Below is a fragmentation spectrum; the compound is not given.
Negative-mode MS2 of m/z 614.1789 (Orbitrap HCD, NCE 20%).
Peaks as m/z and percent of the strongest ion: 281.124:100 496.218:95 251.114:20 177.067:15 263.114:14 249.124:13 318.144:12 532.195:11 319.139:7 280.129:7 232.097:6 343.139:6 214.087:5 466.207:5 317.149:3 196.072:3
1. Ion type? [M+HCOO]-
2. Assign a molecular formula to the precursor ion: C26H34Cl2N5O8-
3. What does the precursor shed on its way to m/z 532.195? CH3ClO2
4. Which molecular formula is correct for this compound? C25H33Cl2N5O6
5. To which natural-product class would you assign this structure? Amino acids and Peptides / Oligopeptides / Cyclic peptides
6. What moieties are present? lactam, alcohol, benzene ring, pyrrolidine
7. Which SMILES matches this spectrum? C1(=O)NC(CO)C(=O)NC(c2ccccc2)CC(=O)NC(CC)C(=O)N2CC(Cl)C(Cl)C2C(=O)NC1CC
8. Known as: actinc
